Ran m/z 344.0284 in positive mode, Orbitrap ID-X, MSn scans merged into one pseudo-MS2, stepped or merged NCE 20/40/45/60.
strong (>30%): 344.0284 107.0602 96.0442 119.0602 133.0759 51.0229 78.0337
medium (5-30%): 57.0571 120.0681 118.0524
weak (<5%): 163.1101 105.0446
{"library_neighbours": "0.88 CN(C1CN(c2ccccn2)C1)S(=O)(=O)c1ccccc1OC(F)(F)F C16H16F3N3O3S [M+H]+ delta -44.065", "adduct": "[M+H]+", "candidate_formulas": "C13H14ClN3O2S2 (-1.4 ppm), C21H10ClNS (-3.3 ppm), C9H17Cl2F2NO4S (-3.5 ppm), C10H14FNO7S2 (+4.5 ppm); 61 CHNOPSFCl formulas within 5 ppm", "formula": "C13H14ClN3O2S2", "name": "5-chloro-N-methyl-N-[1-(pyridin-2-yl)azetidin-3-yl]thiophene-2-sulfonamide", "smiles": "CN(C1CN(c2ccccn2)C1)S(=O)(=O)c1ccc(Cl)s1"}
